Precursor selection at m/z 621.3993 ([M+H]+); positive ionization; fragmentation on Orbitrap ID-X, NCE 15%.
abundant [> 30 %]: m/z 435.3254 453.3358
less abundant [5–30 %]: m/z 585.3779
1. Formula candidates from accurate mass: C27H57ClF3N6O2P (-0.2 ppm), C35H56O9 (-0.7 ppm), C32H56F3N2O4P (-1.5 ppm), C42H53ClN2 (+3.7 ppm), C28H56ClF3N4O5 (+4.7 ppm); 134 CHNOPSFCl formulas within 5 ppm
2. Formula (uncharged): C35H56O9
3. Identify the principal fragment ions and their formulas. 585.3779 C35H53O7+; 453.3358 C30H45O3+; 435.3254 C30H43O2+
4. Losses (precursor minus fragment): H4O2 (two waters) to 585.3779
5. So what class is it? Lipids and lipid-like molecules > Steroids and steroid derivatives > Steroidal glycosides
6. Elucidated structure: CC1CC2OC3(OC2C(C)(C)O)C1C1(C)CCC24CC25CCC(OC2OCC(O)C(O)C2O)C(C)(C)C5CCC4C1(C)C3O
7. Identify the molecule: Cimigenol 3-O-beta-D-xylopyranoside
8. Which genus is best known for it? Actaea
